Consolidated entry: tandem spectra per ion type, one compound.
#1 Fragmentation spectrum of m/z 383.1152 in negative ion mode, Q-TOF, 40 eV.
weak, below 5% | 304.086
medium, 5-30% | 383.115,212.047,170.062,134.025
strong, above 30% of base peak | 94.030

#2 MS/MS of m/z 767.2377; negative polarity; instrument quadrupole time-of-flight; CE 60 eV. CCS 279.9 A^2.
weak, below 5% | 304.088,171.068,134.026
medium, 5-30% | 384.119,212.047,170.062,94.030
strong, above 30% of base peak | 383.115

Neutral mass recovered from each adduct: 384.1225 from 383.1152 as [M-H]-; 384.1225 from 767.2377 as [2M-H]-.
{"formula": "C22H16N4O3", "fragments": "from the [M-H]- precursor, 212.047 C11H6N3O2-, 170.062 C11H8NO-, 134.025 C7H4NO2-, 94.030 C5H4NO-", "smiles": "O=C(Nc1ccc(Oc2ncccn2)cc1)c1cccc(Oc2ccncc2)c1"}
